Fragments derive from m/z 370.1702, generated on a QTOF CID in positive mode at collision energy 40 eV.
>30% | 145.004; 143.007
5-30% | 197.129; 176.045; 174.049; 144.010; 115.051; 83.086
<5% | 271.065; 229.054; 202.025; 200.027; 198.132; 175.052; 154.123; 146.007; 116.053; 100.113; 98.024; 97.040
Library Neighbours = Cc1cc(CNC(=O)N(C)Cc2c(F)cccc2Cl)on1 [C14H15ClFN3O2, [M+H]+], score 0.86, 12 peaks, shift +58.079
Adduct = [M+H]+
Candidate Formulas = C10H23F4N5O5 (-1.6 ppm), C18H25ClFN3O2 (+2.7 ppm), C17H28N3O2PS (-2.9 ppm), C21H21F2N3O (-6.4 ppm), C13H23ClF3N7 (-7.1 ppm); 63 CHNOPSFCl formulas within 10 ppm
Formula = C18H25ClFN3O2
Fragments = 197.129 C10H17N2O2+; 174.049 C8H10ClFN+; 143.007 C7H5ClF+; 115.051 C4H7N2O2+; 83.086 C6H11+
Smiles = CN(Cc1c(F)cccc1Cl)C(=O)NCCC(=O)NC1CCCCC1
